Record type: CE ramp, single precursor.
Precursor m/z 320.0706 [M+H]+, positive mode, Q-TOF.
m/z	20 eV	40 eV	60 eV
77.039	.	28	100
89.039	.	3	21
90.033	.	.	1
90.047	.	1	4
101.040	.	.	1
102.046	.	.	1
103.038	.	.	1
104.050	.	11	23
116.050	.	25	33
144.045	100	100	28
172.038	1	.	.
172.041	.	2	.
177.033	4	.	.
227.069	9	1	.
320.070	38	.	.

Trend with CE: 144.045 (C9H6NO+) dominant early, 77.039 (C6H5+) dominant late.
Question: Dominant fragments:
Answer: 144.045 C9H6NO+; 116.050 C8H6N+; 77.039 C6H5+
Question: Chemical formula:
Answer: C14H13N3O4S
Question: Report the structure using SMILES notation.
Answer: CCS(=O)(=O)Cc1noc(-c2cc(-c3ccccc3)no2)n1
